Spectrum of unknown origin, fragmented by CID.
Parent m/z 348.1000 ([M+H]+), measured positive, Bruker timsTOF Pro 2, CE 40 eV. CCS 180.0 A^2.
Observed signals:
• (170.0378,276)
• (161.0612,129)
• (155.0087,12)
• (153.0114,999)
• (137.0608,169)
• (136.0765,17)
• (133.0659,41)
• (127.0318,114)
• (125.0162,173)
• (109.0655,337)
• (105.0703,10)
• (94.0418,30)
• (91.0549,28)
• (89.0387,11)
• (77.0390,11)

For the [M+H]+ case the neutral comes to 348.1000 - 1.0073 = 347.0927 Da.
Considering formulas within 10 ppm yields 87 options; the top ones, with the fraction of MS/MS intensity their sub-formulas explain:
C10H18N7O3PS -0.6 ppm, 100%
C18H18ClNO4 +0.8 ppm, 99%
C11H18ClN7O2S -1.1 ppm, 100%
Fragments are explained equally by C18H18ClNO4 and C10H18N7O3PS; identified formula C18H18ClNO4 (+0.8 ppm, RDBE 10).
Working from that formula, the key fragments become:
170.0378 C8H9ClNO+, loss of C10H10O3
153.0114 C8H6ClO+, loss of C10H13NO3
137.0608 C8H9O2+, loss of C10H10ClNO2
125.0162 C7H6Cl+, loss of C11H13NO4; chlorobenzyl
109.0655 C7H9O+, loss of C11H10ClNO3
Annotated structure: 3-[(2-chloro-3-methylphenyl)formamido]-3-(3-methoxyphenyl)propanoic acid (C18H18ClNO4), COc1cccc(C(CC(=O)O)NC(=O)c2cccc(C)c2Cl)c1
